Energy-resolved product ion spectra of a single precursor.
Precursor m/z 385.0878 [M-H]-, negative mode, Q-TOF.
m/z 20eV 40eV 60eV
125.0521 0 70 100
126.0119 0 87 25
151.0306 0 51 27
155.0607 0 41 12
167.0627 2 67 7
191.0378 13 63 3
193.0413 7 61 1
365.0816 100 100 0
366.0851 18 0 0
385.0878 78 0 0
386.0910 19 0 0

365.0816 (C19H14ClN4O2-) is most intense at low collision energy but is overtaken by 125.0521 (C6H6FN2-) at high collision energy.
{"fragments": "365.0816 C19H14ClN4O2-; 193.0413 C9H6FN2O2-; 191.0378 C10H8ClN2-; 167.0627 C8H8FN2O-; 155.0607 C10H7N2-; 125.0521 C6H6FN2-", "formula": "C19H16ClFN4O2", "smiles": "CC(=O)Nc1ccc(F)c(NC(=O)c2cnn(-c3ccccc3Cl)c2C)c1", "name": "1-(2-chlorophenyl)-N-(5-acetamido-2-fluorophenyl)-5-methyl-1H-pyrazole-4-carboxamide"}
